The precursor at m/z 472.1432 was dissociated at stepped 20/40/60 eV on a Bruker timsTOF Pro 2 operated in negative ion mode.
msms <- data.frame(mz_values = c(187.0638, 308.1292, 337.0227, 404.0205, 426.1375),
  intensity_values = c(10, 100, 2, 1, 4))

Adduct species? [M+HCOO]-
State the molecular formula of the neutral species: C23H25NO5S
In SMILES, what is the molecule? N(Cc1ccc(OC)cc1)(C(=O)Cc1coc2ccc(C)cc12)C1CCS(=O)(=O)C1
